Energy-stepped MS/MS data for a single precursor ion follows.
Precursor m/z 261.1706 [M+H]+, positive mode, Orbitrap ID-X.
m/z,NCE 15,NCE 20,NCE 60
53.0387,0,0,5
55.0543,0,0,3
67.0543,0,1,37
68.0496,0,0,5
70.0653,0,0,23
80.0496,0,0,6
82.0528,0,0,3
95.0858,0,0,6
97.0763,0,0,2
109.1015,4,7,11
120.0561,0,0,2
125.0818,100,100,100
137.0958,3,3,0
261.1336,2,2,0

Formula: C14H20N4O
Smiles: C12CCC(C1)CC2CC(=O)N1CCCc2n[nH]nc21
